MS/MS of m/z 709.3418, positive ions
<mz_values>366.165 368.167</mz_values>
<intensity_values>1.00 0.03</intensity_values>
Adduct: [2M+Na]+
Neutral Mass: 343.1757
Formula: C16H21N7O2
Fragments: 366.165 C16H21N7NaO2+
Instrument: Bruker timsTOF Pro 2
Collision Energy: 40 eV
Ccs: 263.9
